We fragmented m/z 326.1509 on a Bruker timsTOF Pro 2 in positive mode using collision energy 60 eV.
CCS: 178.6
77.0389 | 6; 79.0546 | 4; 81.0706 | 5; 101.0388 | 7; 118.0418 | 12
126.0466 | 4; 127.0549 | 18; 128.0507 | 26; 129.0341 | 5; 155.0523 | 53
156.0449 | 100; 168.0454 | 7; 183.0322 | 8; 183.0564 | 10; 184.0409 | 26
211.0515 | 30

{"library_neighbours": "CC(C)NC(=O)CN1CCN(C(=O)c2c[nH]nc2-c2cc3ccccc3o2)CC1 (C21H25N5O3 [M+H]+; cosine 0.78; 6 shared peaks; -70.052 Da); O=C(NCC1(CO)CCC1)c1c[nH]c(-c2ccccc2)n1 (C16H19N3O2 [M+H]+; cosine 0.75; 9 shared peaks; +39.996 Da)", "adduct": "[M+H]+", "candidate_formulas": "C11H25ClN5O2P (+0.6 ppm), C18H19N3O3 (+3.0 ppm), C12H21F2N3O5 (-4.0 ppm), C9H24N7O2PS (-4.2 ppm), C10H23N5O5S (+5.0 ppm); 37 CHNOPSFCl formulas within 10 ppm", "formula": "C18H19N3O3", "precursor_ion": "C18H20N3O3+", "fragments": "211.0515 C12H7N2O2+; 183.0564 C11H7N2O+; 168.0454 C11H6NO+; 118.0418 C6H4N3+; 101.0388 C8H5+", "diagnostic_ions": "77.0389 = phenyl", "rdbe": "11", "groups": "amide; alcohol; benzene ring; furan; pyrazole", "smiles": "O=C(NCC1(CO)CCC1)c1c[nH]nc1-c1cc2ccccc2o1"}
